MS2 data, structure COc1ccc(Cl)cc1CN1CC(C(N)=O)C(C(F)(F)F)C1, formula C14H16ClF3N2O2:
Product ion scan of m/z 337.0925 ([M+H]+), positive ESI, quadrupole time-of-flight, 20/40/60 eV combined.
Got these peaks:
	89.0392(115)
	91.0549(60)
	99.0002(65)
	125.0157(781)
	127.0313(74)
	153.0214(21)
	155.0263(999) <C8H8ClO+>
	337.0934(229) <C14H17ClF3N2O2+>
Ion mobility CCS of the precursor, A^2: 169.3
